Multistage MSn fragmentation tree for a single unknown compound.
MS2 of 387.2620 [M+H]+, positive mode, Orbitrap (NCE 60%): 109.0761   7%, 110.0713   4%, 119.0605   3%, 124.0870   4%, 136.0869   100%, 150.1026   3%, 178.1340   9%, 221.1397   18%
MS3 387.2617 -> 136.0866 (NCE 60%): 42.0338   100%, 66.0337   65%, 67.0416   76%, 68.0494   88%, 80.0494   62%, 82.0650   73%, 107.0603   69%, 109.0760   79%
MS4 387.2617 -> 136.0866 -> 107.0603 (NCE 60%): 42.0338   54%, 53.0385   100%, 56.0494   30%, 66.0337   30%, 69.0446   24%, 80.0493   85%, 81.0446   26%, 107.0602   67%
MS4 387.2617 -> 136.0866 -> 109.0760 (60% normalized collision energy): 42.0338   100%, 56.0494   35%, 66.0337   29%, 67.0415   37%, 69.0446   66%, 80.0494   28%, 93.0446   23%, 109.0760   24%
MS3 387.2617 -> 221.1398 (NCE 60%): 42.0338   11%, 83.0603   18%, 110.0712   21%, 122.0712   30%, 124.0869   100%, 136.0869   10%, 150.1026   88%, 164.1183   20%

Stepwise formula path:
C19H31N8O+ -(C12H21N5O)-> C7H10N3+ -(CH3N)-> C6H7N2+
C19H31N8O+ -(C12H21N5O)-> C7H10N3+ -(CHN)-> C6H9N2+
C19H31N8O+ -(C8H14N4)-> C11H17N4O+
Which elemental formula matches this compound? C19H30N8O. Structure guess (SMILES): Cc1cc(N2CCCC(NC(=O)N(C)Cc3cnc(N(C)C)nc3)C2)n(C)n1.
